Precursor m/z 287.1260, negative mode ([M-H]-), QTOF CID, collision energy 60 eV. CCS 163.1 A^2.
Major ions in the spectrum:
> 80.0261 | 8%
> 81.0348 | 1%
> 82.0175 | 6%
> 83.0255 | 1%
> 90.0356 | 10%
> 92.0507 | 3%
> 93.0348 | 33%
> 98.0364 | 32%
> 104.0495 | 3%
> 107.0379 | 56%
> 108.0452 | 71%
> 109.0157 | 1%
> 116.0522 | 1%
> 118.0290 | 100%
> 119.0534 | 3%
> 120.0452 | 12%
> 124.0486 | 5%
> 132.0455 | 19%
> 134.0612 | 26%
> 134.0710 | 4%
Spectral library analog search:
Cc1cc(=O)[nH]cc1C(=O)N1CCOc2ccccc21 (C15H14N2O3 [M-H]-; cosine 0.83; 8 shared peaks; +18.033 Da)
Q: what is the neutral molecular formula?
C13H16N6O2
Fragment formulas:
134.0612 C8H8NO-; 132.0455 C8H6NO-; 118.0290 C7H4NO-; 108.0452 C6H6NO-; 93.0348 C6H5O-
Double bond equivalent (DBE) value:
9
SMILES:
c1cccc(O)c1N1CCN(C(=O)Cn2cnnn2)CC1
